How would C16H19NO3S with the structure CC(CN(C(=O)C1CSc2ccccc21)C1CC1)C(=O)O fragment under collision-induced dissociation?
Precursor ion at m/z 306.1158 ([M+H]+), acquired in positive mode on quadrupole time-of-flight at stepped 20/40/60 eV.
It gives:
91.056;323
126.092;139
135.027;999
144.103;238
288.106;142
306.117;64
